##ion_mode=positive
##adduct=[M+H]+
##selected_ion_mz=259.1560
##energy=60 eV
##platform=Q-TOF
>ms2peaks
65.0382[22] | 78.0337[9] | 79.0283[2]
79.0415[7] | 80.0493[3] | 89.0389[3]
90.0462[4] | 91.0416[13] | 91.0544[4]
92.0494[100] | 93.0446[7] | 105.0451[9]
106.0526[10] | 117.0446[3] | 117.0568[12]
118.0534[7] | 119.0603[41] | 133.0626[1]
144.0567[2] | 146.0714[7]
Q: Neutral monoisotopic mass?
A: 258.1481
Q: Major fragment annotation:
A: 92.0494 C6H6N+, 91.0416 C6H5N+, 65.0382 C5H5+
Q: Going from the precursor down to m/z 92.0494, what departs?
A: C8H13N3O
Q: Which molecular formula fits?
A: C14H18N4O
Q: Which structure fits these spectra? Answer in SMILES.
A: O=C(Cn1cc(-n2cccc2)cn1)NCC1CCC1
Q: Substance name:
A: N-(cyclobutylmethyl)-2-[4-(1H-pyrrol-1-yl)-1H-pyrazol-1-yl]acetamide
